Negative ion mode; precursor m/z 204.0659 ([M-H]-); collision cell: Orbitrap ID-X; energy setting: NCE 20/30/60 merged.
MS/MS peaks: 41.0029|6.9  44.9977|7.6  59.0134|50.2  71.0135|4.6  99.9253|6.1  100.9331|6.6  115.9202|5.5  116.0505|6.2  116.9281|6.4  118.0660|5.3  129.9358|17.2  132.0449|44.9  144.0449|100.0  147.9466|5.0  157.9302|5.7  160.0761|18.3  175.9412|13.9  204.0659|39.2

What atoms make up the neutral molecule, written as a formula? C11H11NO3. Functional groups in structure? carboxylic acid, lactam, benzene ring. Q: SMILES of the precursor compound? O=C(O)CCC1C(=O)Nc2ccccc21.
